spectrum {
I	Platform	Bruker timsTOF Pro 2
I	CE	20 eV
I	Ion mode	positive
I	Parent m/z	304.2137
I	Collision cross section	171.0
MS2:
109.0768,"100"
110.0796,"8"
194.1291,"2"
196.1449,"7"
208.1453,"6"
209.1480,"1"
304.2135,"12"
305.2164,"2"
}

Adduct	[M+H]+
Formula	C16H25N5O
Smiles	n1(CC)ccnc1C1OCCCC1NCc1cnn(C)c1C
